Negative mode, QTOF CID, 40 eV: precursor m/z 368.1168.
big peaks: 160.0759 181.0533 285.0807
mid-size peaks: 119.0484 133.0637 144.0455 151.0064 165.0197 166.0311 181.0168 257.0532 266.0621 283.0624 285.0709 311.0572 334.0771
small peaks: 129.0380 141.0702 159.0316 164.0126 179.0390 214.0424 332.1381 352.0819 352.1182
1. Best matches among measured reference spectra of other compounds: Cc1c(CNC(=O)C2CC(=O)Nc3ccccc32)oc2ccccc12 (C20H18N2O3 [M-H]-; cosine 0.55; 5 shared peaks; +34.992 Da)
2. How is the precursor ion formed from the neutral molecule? [M-H]-
3. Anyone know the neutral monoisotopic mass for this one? 369.1244
4. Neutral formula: C20H20ClN3O2
5. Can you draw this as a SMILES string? CN1CCN(C(=O)c2cccc(C(=O)NC3CC3)c2)c2cc(Cl)ccc21
